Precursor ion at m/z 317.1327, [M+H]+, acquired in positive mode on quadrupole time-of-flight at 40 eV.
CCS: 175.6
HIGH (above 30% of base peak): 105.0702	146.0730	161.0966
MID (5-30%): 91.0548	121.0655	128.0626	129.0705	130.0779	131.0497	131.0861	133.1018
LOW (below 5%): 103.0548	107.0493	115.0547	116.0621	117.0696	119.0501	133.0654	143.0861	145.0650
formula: C17H20N2O2S
smiles: C1CC1(C(=O)N(C)Cc1cscn1)c1ccc(C)c(OC)c1
